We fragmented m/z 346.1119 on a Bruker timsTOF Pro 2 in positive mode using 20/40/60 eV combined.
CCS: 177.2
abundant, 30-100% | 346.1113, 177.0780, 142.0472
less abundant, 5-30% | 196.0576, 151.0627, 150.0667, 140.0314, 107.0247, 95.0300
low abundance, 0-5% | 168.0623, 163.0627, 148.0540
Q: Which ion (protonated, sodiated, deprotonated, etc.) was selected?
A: [M+H]+
Q: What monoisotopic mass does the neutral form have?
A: 345.1037
Q: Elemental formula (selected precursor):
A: C16H14F2N5O2+
Q: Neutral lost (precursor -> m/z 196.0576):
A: C6H6N4O
Q: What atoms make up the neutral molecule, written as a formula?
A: C16H13F2N5O2
Q: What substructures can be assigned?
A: lactam, benzene ring, pyrimidine, aryl fluoride
Q: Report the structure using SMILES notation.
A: Cc1noc2ncnc(NC3CCN(c4c(F)cccc4F)C3=O)c12
